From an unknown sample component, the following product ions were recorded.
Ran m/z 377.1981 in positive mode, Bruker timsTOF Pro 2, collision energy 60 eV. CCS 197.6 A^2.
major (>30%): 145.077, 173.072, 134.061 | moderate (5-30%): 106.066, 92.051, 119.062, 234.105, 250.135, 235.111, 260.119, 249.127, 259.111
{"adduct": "[M+H]+", "neutral_mass": "376.1899", "precursor_ion": "C22H25N4O2+", "fragments": "260.119 C17H14N3+, 250.135 C16H16N3+, 234.105 C15H12N3+, 173.072 C10H9N2O+, 145.077 C9H9N2+, 134.061 C8H8NO+, 119.062 C7H7N2+, 106.066 C7H8N+", "formula": "C22H24N4O2", "rdbe": "13", "groups": "amide; aniline nitrogen; benzene ring; pyridine; pyrrolidine; pyrimidine", "smiles": "Cc1cc(C(=O)N2CCCC2)ccc1NCc1cc(=O)n2cccc(C)c2n1", "name": "9-methyl-2-({[2-methyl-4-(pyrrolidine-1-carbonyl)phenyl]amino}methyl)-4H-pyrido[1,2-a]pyrimidin-4-one"}
